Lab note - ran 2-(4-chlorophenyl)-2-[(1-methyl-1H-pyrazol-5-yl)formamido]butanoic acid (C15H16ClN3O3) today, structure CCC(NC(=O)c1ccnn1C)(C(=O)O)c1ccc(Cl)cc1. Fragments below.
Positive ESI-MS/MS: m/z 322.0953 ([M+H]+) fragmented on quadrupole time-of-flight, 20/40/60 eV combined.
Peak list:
m/e	77.0390	83.0609	109.0401	115.0547	116.0624	125.0159	126.0666	141.0107	176.0266	194.0372	276.0904	322.0960
relative abundance	4	43	10	5	6	7	60	11	4	7	38	100
annotation	C6H5+	C4H7N2+	C5H5N2O+	C9H7+	C9H8+	C7H6Cl+	C5H8N3O+	C7H6ClO+	C10H7ClN+	C10H9ClNO+	C14H15ClN3O+	C15H17ClN3O3+
CCS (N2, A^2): 180.9
